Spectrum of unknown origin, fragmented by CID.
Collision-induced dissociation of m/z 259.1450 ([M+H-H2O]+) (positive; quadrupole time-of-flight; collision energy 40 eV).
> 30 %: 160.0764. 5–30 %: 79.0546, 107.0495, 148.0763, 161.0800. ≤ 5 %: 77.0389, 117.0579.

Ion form [M+H-H2O]+; neutral M computed as 259.1450 + 17.0033 = 276.1483.
Got 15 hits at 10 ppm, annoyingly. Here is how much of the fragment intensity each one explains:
C15H20N2O3 +3.2 ppm, 95%
C9H21N6O2P +7.0 ppm, 95%
C8H17FN8O2 +8.8 ppm, 95%
Fragment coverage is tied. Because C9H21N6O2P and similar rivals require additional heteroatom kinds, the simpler C15H20N2O3 is chosen (+3.2 ppm; RDBE 7).
Peak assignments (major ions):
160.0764 C10H10NO+, loss of C5H9NO
148.0763 C9H10NO+, loss of C6H9NO
107.0495 C7H7O+, loss of C8H12N2O
79.0546 C6H7+, loss of C9H12N2O2
77.0389 C6H5+, loss of C9H14N2O2; phenyl
Correct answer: CC(C)(C)NC(=O)CNC(=O)c1ccc2c(c1)COC2 with formula C15H20N2O3
